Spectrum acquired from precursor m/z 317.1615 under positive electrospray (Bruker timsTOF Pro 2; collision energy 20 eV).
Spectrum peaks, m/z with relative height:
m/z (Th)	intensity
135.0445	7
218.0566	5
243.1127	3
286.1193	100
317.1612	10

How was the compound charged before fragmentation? [M+H]+
Neutral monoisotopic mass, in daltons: 316.1535
Which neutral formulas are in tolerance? C16H20N4O3 (+2.2 ppm), C15H24O7 (+6.4 ppm), C16H23ClF2N2 (+7.7 ppm), C13H24N4O3S (-8.5 ppm); 36 CHNOPSFCl formulas within 10 ppm
Identify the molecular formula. C16H20N4O3
Give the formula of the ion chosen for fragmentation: C16H21N4O3+
What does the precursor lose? CH5N (methylamine) to 286.1193
Structural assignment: CNC(=O)C1CCCC1Nc1nnc(-c2ccc(OC)cc2)o1
